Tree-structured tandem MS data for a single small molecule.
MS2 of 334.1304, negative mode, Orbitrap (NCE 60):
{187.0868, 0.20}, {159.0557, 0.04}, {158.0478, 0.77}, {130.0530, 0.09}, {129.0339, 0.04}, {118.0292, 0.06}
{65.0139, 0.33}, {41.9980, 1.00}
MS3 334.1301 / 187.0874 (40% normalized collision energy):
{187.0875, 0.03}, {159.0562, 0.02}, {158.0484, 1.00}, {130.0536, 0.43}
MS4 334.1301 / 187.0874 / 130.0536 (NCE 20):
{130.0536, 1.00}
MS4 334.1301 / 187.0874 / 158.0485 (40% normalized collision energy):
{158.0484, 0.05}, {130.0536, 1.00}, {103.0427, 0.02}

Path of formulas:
C18H16N5O2-, minus C7H5N3O gives C11H11N2O-, minus C3H5O gives C8H6N2-
C18H16N5O2-, minus C7H5N3O gives C11H11N2O-, minus C2H5 gives C9H6N2O-
adduct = [M-H]-
formula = C18H17N5O2
smiles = c1ccc(-c2cc(C(=O)NN=Cc3cccnc3)[nH]n2)cc1OCC
name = 3-(3-ethoxyphenyl)-N'-(3-pyridinylmethylene)-1H-pyrazole-5-carbohydrazide
